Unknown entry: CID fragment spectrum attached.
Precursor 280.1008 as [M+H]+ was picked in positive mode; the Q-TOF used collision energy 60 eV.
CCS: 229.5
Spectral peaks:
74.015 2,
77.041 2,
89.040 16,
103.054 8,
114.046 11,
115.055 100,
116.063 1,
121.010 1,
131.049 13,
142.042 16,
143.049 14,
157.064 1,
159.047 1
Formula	C14H17NO3S
Smiles	CCCOc1ccc2cc(S(=O)(=O)NC)ccc2c1
Name	N-methyl-6-propoxynaphthalene-2-sulfonamide
